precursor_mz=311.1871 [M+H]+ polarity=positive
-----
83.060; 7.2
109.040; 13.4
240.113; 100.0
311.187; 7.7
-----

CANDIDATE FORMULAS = C10H24ClFN8 (+0.6 ppm), C15H31FOS2 (-0.7 ppm), C18H22N4O (+1.5 ppm), C14H27FO6 (+2.1 ppm), C16H27N2O2P (-3.8 ppm); 11 CHNOPSFCl formulas within 5 ppm
FORMULA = C18H22N4O
SMILES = Cn1cc(C(=O)Nc2ccc(C3CC3NCC3CC3)cc2)cn1
INSTRUMENT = Orbitrap ID-X
COLLISION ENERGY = NCE 15
